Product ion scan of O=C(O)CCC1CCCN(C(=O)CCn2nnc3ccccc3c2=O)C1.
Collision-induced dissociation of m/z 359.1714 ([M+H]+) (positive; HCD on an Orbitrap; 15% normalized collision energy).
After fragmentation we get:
140.1068 35 C8H14NO+
146.0599 7 C9H8NO+
158.1173 11 C8H16NO2+
174.0549 7
176.0705 8
192.0653 20
212.1279 100 C11H18NO3+
331.1647 32
